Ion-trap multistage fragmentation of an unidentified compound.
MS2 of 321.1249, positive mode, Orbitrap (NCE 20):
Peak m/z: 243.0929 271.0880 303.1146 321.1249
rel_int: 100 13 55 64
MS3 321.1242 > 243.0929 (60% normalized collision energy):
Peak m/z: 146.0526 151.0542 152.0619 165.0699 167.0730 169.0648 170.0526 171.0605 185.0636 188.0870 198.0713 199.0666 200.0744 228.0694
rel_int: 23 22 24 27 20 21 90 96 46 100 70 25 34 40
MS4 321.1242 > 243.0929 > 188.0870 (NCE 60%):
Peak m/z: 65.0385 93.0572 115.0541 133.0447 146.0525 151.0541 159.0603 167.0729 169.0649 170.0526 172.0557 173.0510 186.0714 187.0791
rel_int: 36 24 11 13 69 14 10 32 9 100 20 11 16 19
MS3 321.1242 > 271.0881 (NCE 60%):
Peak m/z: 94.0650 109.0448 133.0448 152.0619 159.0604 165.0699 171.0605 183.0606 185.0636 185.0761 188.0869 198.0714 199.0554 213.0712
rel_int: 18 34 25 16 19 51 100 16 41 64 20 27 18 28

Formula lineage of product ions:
C16H18FN2O4+ -(C2H6O3)-> C14H12FN2O+ -(C2HNO)-> C12H11FN+
C16H18FN2O4+ -(CH6O2)-> C15H12FN2O2+
Q: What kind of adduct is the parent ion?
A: [M+H]+
Q: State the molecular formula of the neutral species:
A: C16H17FN2O4
Q: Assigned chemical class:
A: Benzene and substituted derivatives / Halobenzenes
Q: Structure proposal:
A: COC(=O)C1C(c2cccc(F)c2)c2c([nH][nH]c2=O)CC1(C)O
